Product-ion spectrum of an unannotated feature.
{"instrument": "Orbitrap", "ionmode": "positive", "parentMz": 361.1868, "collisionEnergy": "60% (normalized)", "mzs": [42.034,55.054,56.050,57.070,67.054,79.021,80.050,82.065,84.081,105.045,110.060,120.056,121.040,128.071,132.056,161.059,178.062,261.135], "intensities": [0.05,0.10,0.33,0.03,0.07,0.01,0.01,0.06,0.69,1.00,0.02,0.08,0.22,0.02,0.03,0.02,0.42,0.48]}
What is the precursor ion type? [M+H]+
exact_mass_neutral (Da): 360.1798
Which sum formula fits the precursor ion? C18H25N4O4+
Annotated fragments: 261.135 C13H17N4O2+; 178.062 C8H8N3O2+; 105.045 C6H5N2+; 84.081 C5H10N+; 56.050 C3H6N+
The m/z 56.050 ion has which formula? C3H6N+
What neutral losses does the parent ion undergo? C5H8O2 (C5H8O2 (Boc group as isobutene + CO2)) to 261.135
Signature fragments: 84.081 = tetrahydropyridinium (piperidine type)
Neutral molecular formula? C18H24N4O4
Number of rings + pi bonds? 9
Which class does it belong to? Piperidines / Piperidinecarboxylic acids and derivatives
Groups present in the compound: carbamate; pyridine; piperidine
Q: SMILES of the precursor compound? CC(C)(C)OC(=O)N1CCC(OCc2nc(-c3ccncc3)no2)CC1
